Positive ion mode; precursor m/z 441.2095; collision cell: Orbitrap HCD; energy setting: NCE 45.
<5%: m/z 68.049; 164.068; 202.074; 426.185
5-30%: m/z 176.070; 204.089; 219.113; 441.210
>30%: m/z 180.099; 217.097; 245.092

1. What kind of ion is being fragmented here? [M+H]+
2. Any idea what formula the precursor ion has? C21H28F3N4O3+
3. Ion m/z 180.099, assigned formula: C8H13F3N+
4. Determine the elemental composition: C21H27F3N4O3
5. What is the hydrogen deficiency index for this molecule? 9
6. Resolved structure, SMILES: COc1ccc(OC)c(-c2cc(C(=O)NCC3CCN(CC(F)(F)F)CC3)n(C)n2)c1
